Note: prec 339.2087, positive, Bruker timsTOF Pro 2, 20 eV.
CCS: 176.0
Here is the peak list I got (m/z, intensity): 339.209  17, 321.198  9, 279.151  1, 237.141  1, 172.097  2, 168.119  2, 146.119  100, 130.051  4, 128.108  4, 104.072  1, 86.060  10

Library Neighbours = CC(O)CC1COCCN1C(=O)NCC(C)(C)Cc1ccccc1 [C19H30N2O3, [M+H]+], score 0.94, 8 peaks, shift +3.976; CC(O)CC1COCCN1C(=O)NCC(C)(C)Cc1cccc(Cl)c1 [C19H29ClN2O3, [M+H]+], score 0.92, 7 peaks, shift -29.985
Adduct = [M+H]+
Neutral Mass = 338.2006
Formula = C18H27FN2O3
Precursor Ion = C18H28FN2O3+
Fragments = 321.198 C18H26FN2O2+, 146.119 C7H16NO2+, 128.108 C7H14NO+, 86.060 C4H8NO+
Neutral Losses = H2O (water) to 321.198
Groups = alcohol; urea; benzene ring; morpholine; aryl fluoride
Smiles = CC(O)CC1COCCN1C(=O)NCC(C)(C)c1cccc(F)c1
